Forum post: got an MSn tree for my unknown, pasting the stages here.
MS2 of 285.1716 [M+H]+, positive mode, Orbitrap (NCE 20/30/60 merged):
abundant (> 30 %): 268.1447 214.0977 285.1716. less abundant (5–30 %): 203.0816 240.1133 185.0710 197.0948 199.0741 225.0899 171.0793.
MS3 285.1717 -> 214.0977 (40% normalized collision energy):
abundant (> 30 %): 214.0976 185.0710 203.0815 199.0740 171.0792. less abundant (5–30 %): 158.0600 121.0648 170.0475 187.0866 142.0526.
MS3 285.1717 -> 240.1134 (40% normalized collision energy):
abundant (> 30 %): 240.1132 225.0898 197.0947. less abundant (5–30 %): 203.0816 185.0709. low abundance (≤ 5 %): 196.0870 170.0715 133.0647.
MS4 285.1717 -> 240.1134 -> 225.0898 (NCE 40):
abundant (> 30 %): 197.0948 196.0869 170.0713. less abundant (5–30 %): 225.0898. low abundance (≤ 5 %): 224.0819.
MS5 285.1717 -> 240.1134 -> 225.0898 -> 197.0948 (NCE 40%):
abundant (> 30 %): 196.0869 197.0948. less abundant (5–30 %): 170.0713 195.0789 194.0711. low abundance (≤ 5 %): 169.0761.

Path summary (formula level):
C16H21N4O+ -(C4H9N)-> C12H12N3O+
C16H21N4O+ -(C2H7N)-> C14H14N3O+ -(CH3)-> C13H11N3O+ -(CO)-> C12H11N3+
Formula	C16H20N4O
Name	1-[4-(4-methoxyphenyl)pyrimidin-2-yl]piperidin-4-amine
Smiles	COc1ccc(-c2ccnc(N3CCC(N)CC3)n2)cc1
